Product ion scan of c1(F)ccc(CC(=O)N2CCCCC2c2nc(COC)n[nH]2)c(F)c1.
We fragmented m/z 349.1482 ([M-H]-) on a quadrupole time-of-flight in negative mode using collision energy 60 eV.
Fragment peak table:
mz  I(rel)  assignment
195.125  1.00  C9H15N4O-
164.107  0.28
163.098  0.18  C8H11N4-
165.113  0.16  C8H13N4-
135.093  0.07  C8H11N2-
82.040  0.05  C3H4N3-
150.036  0.04  C8H5FNO-
193.110  0.04  C9H13N4O-
127.034  0.03
112.051  0.02  C4H6N3O-
CCS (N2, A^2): 181.9
